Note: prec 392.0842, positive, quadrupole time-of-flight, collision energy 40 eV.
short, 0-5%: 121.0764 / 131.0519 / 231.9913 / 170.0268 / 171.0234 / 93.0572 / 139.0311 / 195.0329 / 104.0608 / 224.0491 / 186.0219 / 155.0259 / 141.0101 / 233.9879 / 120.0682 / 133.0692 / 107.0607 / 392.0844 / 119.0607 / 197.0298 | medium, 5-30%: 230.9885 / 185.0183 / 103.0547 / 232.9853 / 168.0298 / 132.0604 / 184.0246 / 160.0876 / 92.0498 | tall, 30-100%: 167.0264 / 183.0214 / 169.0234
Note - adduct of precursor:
[M+H]+
Identify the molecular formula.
C18H18ClN3O3S
Detected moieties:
nitrile; sulfonamide; benzene ring; pyridine; aryl chloride
Tentative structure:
C1c2cc(S(=O)(=O)N(CCC#N)Cc3ccccn3)cc(Cl)c2OC1C
